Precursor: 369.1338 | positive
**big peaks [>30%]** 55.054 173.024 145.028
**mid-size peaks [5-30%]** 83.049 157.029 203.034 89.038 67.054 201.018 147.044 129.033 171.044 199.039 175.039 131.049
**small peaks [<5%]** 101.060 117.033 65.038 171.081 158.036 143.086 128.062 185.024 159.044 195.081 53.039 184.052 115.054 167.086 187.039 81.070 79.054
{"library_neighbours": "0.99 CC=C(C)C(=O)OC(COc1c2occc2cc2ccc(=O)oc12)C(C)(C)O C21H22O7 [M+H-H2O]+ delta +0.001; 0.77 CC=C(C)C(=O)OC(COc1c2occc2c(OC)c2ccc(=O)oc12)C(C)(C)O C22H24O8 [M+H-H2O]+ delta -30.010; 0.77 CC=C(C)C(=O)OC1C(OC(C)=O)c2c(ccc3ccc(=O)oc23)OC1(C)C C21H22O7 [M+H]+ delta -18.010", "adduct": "[M+H-H2O]+", "candidate_formulas": "C21H22O7 (+1.4 ppm), C14H19F5N4O3 (-1.7 ppm), C16H23ClF4N2O2 (-3.4 ppm); 63 CHNOPSFCl formulas within 5 ppm", "formula": "C21H22O7", "fragments": "173.024 C10H5O3+, 83.049 C5H7O+, 55.054 C4H7+", "class": "Coumarins and derivatives / Furanocoumarins", "name": "[3-hydroxy-2-methyl-4-(7-oxofuro[3,2-g]chromen-9-yl)oxybutan-2-yl] (Z)-2-methylbut-2-enoate", "smiles": "CC=C(C)C(=O)OC(C)(C)C(O)COc1c2occc2cc2ccc(=O)oc12", "instrument": "Orbitrap ID-X", "collision_energy": "60% (normalized)"}
